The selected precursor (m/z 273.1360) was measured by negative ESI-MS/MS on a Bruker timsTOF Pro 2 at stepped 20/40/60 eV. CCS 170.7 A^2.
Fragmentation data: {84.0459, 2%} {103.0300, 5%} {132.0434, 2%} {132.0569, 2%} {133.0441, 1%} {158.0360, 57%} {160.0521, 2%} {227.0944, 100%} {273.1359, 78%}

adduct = [M-H]-
neutral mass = 274.1430
fragments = 227.0944 C12H11N4O-, 158.0360 C8H4N3O-, 103.0300 C6H3N2-
formula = C14H18N4O2
groups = urea; pyridine; pyrrolidine; pyrazole
smiles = C(=O)(Nc1cnn2ccccc12)N1CCC(OCC)C1
